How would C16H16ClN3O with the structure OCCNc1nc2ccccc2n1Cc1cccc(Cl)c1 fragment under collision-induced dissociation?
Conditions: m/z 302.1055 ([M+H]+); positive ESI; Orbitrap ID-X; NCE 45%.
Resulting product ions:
[119.060, 122]
[125.015, 850]
[133.063, 1000]
[146.071, 65]
[147.079, 425]
[177.089, 36]
[302.105, 36]
